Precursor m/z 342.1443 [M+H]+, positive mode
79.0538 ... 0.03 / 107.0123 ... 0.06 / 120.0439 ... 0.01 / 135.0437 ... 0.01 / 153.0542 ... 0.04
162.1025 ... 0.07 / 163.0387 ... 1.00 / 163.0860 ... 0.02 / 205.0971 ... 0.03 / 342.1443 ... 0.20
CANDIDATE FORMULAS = C18H19N3O4 (-1.6 ppm), C12H28N3O2PS2 (+2.8 ppm), C9H18F3N9S (+3.6 ppm), C15H20FN3O5 (-4.9 ppm); 28 CHNOPSFCl formulas within 5 ppm
FORMULA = C18H19N3O4
FRAGMENTS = 205.0971 C11H13N2O2+; 163.0387 C9H7O3+; 162.1025 C9H12N3+; 107.0123 C6H3O2+
GROUPS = amide, benzene ring, pyridine
SMILES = c1cc(C)ncc1C(=O)NCCNC(=O)c1ccc2c(c1)OCCO2
NAME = N-{2-[(2,3-dihydro-1,4-benzodioxin-6-ylcarbonyl)amino]ethyl}-6-methylpyridine-3-carboxamide
INSTRUMENT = Orbitrap ID-X
COLLISION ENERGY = stepped or merged NCE 20/30/60
